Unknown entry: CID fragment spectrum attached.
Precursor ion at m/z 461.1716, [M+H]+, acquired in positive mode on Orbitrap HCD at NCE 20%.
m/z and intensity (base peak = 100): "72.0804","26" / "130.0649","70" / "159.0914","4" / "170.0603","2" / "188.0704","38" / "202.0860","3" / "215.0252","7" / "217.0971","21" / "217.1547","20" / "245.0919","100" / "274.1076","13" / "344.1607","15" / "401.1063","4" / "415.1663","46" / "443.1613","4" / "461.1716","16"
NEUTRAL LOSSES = H2O (water) to 443.1613, CH2O2 (formic acid (or H2O + CO)) to 415.1663
FORMULA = C26H24N2O6
SMILES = O=C(COc1ccc2c3c(c(=O)oc2c1)CCCC3)NC(Cc1c[nH]c2ccccc12)C(=O)O
